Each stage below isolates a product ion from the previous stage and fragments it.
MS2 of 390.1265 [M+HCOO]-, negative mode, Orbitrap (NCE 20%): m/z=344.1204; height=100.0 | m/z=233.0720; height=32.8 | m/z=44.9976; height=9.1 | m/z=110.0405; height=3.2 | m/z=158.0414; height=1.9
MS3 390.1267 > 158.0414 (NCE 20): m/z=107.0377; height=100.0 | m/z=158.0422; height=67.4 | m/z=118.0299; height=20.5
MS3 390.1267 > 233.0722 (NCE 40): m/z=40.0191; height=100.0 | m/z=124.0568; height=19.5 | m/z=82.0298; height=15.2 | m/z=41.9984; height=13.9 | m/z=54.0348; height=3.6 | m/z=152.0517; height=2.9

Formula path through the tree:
C19H18F2N3O4- -(C9H13FN2O4)-> C10H5FN-
FORMULA	C18H17F2N3O2
NAME	3-[1-(4-FLUORO-3-METHYLPHENYL)-2-OXOPYRROLIDIN-3-YL]-1-(4-FLUOROPHENYL)UREA
SMILES	Cc1cc(N2CCC(NC(=O)Nc3ccc(F)cc3)C2=O)ccc1F
